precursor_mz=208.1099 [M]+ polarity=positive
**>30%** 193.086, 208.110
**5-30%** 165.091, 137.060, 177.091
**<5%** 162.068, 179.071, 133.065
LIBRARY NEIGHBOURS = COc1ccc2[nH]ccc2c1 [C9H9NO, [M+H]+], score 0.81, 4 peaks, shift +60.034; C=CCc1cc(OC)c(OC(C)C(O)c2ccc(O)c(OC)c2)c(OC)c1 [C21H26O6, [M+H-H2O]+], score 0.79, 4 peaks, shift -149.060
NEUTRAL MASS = 208.1099
FORMULA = C12H16O3
FRAGMENTS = 193.086 C11H13O3+; 179.071 C10H11O3+; 177.091 C11H13O2+; 165.091 C10H13O2+; 162.068 C10H10O2+; 137.060 C8H9O2+
NEUTRAL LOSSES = CH3 (a methyl radical) to 193.086
RDBE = 5
SMILES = CC=Cc1cc(OC)c(OC)cc1OC
NAME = alpha-Asarone
REPORTED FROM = Acorus calamus, Acorus gramineus, Daucus carota and 27 more
INSTRUMENT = Orbitrap ID-X
COLLISION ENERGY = NCE 20%
